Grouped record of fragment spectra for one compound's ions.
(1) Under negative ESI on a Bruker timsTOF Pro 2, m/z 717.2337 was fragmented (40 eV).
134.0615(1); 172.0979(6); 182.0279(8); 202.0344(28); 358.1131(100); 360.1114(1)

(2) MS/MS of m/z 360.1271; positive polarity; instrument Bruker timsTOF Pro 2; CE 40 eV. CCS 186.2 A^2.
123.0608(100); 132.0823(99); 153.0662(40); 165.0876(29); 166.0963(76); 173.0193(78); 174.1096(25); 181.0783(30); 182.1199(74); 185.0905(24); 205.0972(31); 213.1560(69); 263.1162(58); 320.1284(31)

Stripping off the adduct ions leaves 359.1205 from 717.2337 as [2M-H]-; 359.1198 from 360.1271 as [M+H]+.
Write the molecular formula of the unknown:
C16H22FNO5S
Fragmentation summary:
from the [M+H]+ precursor, 181.0783 C6H15NO3S+, 123.0608 C8H8F+
Name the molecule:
3-[(2-fluoro-4-methylphenyl)methanesulfonamido]-2-(oxan-4-yl)propanoic acid
Molecular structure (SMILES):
O=C(O)C(CNS(=O)(=O)Cc1ccc(C)cc1F)C1CCOCC1
